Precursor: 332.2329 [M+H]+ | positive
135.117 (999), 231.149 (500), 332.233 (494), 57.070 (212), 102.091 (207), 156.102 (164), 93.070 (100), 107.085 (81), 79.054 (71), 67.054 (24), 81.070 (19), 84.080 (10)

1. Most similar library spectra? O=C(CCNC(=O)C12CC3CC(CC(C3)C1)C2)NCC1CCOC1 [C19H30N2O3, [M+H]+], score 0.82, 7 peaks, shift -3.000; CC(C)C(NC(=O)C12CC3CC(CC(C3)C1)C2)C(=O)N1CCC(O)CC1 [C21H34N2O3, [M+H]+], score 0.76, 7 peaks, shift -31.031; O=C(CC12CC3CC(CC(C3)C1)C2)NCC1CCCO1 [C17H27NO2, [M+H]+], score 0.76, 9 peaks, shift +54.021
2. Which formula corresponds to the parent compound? C19H29N3O2
3. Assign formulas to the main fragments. 231.149 C14H19N2O+; 135.117 C10H15+; 107.085 C8H11+; 102.091 C5H12NO+; 93.070 C7H9+; 79.054 C6H7+; 57.070 C4H9+
4. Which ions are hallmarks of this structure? 57.070 = butyl cation
5. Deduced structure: CC(C)(C)C(=O)NCCc1nc(C23CC4CC(CC(C4)C2)C3)no1
6. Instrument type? Orbitrap ID-X
7. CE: merged NCE 20/30/60
